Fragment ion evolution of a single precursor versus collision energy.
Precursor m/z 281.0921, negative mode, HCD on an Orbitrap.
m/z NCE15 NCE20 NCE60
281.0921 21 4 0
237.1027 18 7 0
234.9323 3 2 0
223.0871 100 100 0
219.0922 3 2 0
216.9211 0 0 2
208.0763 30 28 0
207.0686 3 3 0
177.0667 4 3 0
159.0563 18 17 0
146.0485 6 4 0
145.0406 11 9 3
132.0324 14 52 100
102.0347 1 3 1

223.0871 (C14H11N2O-) dominates at low energy and 132.0324 (C7H4N2O-) at high energy.
Q: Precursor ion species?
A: [M-H]-
Q: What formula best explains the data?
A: C16H14N2O3
Q: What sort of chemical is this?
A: Indazoles
Q: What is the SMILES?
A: O=C(O)COc1nn(Cc2ccccc2)c2ccccc12
Q: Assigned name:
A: bendazac
